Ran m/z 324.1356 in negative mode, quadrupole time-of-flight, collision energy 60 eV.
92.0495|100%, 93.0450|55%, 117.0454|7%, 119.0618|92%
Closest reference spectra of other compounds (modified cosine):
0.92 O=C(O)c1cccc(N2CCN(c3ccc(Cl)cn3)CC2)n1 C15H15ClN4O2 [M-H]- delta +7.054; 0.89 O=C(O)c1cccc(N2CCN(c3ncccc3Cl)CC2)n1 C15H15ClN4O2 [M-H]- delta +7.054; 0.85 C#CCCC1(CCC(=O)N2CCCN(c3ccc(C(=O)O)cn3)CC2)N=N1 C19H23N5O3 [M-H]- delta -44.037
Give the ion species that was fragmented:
[M-H]-
Formula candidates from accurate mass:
C18H19N3O3 (+0.7 ppm), C13H28ClN3S2 (+4.8 ppm), C13H25FNO5P (-7.9 ppm), C14H25ClFNO4 (-8.4 ppm); 39 CHNOPSFCl formulas within 10 ppm
What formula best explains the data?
C18H19N3O3
Predicted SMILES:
O=C(O)c1cccc(N2CCCC(C(=O)Nc3ccccc3)C2)n1
